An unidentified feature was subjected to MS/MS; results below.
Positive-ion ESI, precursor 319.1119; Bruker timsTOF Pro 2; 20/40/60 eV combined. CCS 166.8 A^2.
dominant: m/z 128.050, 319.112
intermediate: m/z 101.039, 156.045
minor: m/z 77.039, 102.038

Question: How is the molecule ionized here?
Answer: [M+H]+
Question: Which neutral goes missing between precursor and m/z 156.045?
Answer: C6H13NO2S
Question: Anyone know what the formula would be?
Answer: C16H18N2O3S
Question: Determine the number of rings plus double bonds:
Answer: 9
Question: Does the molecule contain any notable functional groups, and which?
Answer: amide, benzene ring, pyridine
Question: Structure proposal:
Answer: CC1C(C)S(=O)(=O)CCN1C(=O)c1nccc2ccccc12
